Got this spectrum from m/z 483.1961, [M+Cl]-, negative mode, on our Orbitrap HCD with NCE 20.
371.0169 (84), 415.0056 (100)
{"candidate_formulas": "C14H38ClN8O2PS (+0.5 ppm), C26H29FN4O2 (-1.7 ppm), C29H36S2 (+1.9 ppm), C15H34F2N6O5S (-2.8 ppm), C14H32F3N8O3P (-4.5 ppm); 75 CHNOPSFCl formulas within 5 ppm", "formula": "C26H29FN4O2", "precursor_ion": "C26H29ClFN4O2-", "smiles": "c1cc(CNC(=O)Cn2c(C(C)C)nc3c(c2=O)CCN(Cc2ccccc2)C3)ccc1F"}
